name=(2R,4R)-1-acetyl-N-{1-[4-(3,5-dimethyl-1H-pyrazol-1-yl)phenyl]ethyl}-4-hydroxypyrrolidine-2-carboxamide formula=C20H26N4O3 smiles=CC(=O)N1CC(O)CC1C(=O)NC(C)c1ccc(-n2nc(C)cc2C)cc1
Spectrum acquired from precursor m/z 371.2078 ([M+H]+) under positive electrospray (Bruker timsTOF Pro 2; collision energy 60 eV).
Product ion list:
dominant (above 30% of base peak): 143.074 [C10H9N+], 158.095, 159.093 [C10H11N2+], 184.100 [C12H12N2+], 199.124 [C13H15N2+]
intermediate (5-30%): 86.061 [C4H8NO+], 91.055 [C7H7+], 104.062 [C8H8+], 115.055, 116.062, 130.067 [C9H8N+], 131.080, 156.084 [C11H10N+], 157.088 [C11H11N+], 183.093 [C12H11N2+]
